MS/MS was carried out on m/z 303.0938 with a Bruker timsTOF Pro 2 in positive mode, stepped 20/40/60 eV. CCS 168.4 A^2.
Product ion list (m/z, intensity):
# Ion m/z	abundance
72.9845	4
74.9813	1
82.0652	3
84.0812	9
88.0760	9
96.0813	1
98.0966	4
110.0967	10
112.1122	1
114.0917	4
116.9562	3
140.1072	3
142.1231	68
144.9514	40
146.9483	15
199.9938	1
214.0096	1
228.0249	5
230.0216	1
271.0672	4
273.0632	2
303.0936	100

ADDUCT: [M+H]+
FORMULA: C13H19ClN2O2S
SMILES: COCCN1CCC(NC(=O)c2ccc(Cl)s2)CC1
